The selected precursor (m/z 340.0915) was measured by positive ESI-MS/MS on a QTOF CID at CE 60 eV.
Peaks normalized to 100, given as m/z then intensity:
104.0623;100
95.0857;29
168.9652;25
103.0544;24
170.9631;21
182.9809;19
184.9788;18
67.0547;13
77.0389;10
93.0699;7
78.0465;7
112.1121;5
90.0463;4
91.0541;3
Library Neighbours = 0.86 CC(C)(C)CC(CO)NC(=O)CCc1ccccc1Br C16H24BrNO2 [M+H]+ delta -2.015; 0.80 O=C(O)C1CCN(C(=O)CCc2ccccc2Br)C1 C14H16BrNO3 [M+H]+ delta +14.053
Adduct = [M+H]+
Neutral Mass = 339.0834
Formula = C16H22BrNO2
Smiles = O=C(CCc1ccccc1Br)NCC1CCCC(O)C1
